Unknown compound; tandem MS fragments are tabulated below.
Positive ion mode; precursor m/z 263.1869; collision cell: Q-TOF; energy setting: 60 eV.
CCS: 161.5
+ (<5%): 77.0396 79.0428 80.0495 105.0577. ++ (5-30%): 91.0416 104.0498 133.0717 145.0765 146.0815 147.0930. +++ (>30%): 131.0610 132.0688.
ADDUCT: [M+H]+
FORMULA: C14H22N4O
SMILES: CCN(CC)C(=O)NC(c1nccc(C)n1)C1CC1
